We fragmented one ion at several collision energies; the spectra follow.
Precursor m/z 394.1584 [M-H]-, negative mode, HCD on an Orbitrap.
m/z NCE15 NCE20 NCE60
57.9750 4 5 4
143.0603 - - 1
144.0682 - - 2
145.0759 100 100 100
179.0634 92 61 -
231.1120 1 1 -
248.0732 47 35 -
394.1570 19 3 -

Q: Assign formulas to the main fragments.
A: 179.0634 C9H11N2S-, 145.0759 C9H9N2-
Q: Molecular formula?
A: C22H25N3O2S
Q: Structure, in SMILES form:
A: C(=O)(CC1SC(Nc2ccc(C)c(C)c2)=NC1=O)Nc1c(C)cc(C)cc1C
